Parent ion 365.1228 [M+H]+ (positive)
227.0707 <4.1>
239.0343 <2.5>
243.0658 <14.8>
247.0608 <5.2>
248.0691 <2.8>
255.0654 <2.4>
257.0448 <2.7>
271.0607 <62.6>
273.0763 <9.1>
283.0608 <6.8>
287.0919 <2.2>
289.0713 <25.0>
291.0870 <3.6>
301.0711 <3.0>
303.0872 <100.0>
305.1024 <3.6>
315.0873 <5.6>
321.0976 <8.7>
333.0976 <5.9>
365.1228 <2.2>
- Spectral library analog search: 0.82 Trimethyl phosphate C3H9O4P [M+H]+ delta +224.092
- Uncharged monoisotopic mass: 364.1158
- Anyone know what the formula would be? C18H20O8
- Fragmentation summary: 303.0872 C16H15O6+, 289.0713 C15H13O6+, 273.0763 C15H13O5+, 271.0607 C15H11O5+, 243.0658 C14H11O4+
- functional_groups: ester; ketone; phenol; alcohol; methoxy; benzene ring
- Structure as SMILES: CC1OC(CC(=O)OC)CC12C(=O)c1c(O)cccc1C2(O)C(=O)OC
- Instrument: Orbitrap ID-X
- CE: NCE 15%
